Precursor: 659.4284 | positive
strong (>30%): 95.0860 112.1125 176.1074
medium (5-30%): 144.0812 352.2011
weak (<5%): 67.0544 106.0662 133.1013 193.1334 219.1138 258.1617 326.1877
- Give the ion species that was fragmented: [2M+H]+
- Elemental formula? C19H27N3O2
- Elemental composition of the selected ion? C38H55N6O4+
- MS2 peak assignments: 193.1334 C11H17N2O+, 176.1074 C11H14NO+, 144.0812 C10H10N+, 112.1125 C7H14N+, 95.0860 C7H11+
- What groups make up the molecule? amide, urea, benzene ring
- Connectivity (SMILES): N(C(=O)C(C)C)c1cccc(CNC(=O)NCC2CC=CCC2)c1
- Which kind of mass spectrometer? Bruker timsTOF Pro 2
- Collision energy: 60 eV
- CCS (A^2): 255.6
